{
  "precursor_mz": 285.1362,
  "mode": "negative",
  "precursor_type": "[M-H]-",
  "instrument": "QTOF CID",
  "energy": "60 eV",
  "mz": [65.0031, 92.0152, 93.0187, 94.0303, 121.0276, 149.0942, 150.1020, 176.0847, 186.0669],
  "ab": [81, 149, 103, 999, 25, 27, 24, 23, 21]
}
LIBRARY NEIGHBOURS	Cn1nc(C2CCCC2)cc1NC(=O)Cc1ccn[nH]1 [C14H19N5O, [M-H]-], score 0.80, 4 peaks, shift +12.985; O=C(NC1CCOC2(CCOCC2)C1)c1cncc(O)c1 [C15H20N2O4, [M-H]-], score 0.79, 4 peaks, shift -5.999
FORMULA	C15H18N4O2
SMILES	Cn1nc(C2CCCC2)cc1NC(=O)c1cncc(O)c1
